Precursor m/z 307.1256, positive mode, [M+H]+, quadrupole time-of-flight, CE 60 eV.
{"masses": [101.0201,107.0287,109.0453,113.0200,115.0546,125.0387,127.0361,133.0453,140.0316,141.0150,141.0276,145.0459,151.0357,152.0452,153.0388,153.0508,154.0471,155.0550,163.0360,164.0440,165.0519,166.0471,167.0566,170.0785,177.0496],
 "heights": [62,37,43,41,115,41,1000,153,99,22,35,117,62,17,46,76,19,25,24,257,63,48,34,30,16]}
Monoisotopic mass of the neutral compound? 306.1180. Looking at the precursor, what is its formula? C16H17F2N2O2+. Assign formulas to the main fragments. 164.0440 C10H6F2+; 133.0453 C9H6F+; 127.0361 C7H5F2+. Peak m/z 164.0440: C10H6F2+. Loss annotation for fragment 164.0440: C6H11N2O2. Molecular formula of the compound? C16H16F2N2O2. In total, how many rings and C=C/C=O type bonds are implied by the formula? 9. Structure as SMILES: N#CC1(CC(=O)NC2CCOC2c2ccc(F)c(F)c2)CC1. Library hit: rac-2-(1-cyanocyclopropyl)-N-[(2R,3S)-2-(3,4-difluorophenyl)oxolan-3-yl]acetamide.
